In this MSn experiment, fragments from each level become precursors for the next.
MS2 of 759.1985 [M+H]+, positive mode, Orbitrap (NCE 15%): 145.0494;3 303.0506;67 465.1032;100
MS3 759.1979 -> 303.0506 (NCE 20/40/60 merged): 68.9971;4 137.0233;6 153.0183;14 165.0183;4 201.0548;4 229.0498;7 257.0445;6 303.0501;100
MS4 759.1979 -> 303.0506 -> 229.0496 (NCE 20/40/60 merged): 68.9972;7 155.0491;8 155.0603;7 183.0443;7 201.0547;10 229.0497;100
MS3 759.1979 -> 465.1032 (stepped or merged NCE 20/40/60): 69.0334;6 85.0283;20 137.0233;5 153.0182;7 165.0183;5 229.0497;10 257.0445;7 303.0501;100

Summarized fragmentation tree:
C32H39O21+ -(C17H28O14)-> C15H11O7+
C32H39O21+ -(C11H18O9)-> C21H21O12+
1. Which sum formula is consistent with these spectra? C32H38O21
2. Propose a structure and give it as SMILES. o1c(-c2ccc(O)c(O)c2)c(OC2OC(CO)C(O)C(OC3OC(CO)C(O)C(O)C3OC3OCC(O)C(O)C3O)C2O)c(=O)c2c(O)cc(O)cc12
